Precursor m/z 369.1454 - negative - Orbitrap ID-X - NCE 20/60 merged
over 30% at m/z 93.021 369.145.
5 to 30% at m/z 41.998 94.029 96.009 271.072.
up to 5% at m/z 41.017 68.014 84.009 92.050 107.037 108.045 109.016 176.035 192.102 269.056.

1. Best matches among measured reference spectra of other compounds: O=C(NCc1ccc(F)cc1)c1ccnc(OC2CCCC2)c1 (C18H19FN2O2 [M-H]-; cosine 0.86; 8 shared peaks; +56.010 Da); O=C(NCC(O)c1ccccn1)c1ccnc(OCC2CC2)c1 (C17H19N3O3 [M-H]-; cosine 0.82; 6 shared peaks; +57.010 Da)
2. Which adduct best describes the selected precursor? [M-H]-
3. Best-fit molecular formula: C20H22N2O5
4. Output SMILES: COC(=O)c1ccc(NC(=O)c2ccnc(OCC3CCOCC3)c2)cc1
